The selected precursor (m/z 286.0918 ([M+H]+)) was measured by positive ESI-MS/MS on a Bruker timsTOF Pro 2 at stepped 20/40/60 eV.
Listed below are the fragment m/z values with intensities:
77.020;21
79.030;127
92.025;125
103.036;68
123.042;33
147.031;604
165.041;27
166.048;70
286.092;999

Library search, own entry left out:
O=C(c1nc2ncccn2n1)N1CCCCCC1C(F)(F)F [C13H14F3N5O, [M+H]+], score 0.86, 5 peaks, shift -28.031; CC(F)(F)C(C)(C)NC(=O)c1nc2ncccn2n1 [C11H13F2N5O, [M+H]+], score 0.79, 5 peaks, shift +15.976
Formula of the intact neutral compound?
C11H10F3N5O
Elemental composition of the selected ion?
C11H11F3N5O+
Fragment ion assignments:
166.048 C6H7F3NO+, 147.031 C6H3N4O+, 103.036 C5H5F2+
Structural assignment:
O=C(c1nc2ncccn2n1)N1CCC(C(F)(F)F)C1
